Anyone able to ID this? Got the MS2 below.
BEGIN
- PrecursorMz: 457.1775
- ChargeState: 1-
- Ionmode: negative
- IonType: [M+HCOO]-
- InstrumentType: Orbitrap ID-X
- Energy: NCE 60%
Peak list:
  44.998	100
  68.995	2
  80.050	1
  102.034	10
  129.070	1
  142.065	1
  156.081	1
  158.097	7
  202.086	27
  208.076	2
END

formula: C26H24N2O3
smiles: O=C1OC2(CCN(C(=O)NC(c3ccccc3)c3ccccc3)CC2)c2ccccc21
